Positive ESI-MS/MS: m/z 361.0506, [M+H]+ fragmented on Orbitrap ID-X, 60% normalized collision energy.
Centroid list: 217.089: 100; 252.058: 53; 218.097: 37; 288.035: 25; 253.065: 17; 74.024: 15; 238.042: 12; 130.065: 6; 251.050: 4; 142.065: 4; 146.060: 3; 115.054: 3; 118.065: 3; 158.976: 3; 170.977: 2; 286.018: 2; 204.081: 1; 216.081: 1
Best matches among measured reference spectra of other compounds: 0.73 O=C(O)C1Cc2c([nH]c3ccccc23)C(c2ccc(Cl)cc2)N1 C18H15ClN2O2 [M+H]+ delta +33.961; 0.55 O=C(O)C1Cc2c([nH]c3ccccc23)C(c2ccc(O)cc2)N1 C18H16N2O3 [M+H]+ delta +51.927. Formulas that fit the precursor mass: C18H14Cl2N2O2 (+0.3 ppm), C12H19F2O4PS2 (+0.8 ppm), C12H18ClFO7S (-3.5 ppm); 76 CHNOPSFCl formulas within 5 ppm. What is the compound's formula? C18H14Cl2N2O2. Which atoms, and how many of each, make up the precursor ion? C18H15Cl2N2O2+. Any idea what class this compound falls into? Alkaloids and derivatives > Harmala alkaloids. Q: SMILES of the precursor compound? N1C(C(=O)O)Cc2c([nH]c3ccccc23)C1c1ccc(Cl)cc1Cl. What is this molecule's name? GNF-Pf-4188.
